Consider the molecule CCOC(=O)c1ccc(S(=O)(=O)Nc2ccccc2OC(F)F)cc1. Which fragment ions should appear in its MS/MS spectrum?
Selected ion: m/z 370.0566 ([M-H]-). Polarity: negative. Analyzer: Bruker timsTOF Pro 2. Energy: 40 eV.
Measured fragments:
tall, 30-100%: m/z 165.0556 213.0234 149.0613 [C9H9O2-]
medium, 5-30%: m/z 118.0304 194.0615 256.0986 184.9916 [C7H5O4S-] 137.0244
Ion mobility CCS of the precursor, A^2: 182.6
